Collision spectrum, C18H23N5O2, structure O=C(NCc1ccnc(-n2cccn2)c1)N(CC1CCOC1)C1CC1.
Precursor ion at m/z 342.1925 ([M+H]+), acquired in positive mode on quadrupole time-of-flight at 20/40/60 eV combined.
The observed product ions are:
strong (>30%): 201.078 [C10H9N4O+] 342.193 [C18H24N5O2+]
medium (5-30%): 70.066 [C4H8N+] 72.081 [C4H10N+] 83.050 [C5H7O+] 117.058 [C8H7N+] 133.041 [C7H5N2O+] 142.124 [C8H16NO+] 158.072 [C9H8N3+] 159.079 168.103 [C9H14NO2+]
weak (<5%): 90.034 [C6H4N+] 98.061 [C5H8NO+] 130.066
